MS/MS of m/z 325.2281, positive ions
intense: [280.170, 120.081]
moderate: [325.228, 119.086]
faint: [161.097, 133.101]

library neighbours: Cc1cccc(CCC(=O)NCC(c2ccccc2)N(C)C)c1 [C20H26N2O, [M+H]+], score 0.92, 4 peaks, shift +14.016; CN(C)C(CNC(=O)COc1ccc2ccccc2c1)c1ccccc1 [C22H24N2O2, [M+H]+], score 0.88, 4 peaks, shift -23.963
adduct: [M+H]+
formula: C21H28N2O
precursor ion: C21H29N2O+
fragments: 280.170 C19H22NO+, 120.081 C8H10N+, 119.086 C9H11+
smiles: Cc1ccc(CCC(=O)NCC(c2ccccc2)N(C)C)c(C)c1
name: N-[2-(dimethylamino)-2-phenylethyl]-3-(2,4-dimethylphenyl)propanamide
instrument: Bruker timsTOF Pro 2
collision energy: 20 eV
ccs: 177.8
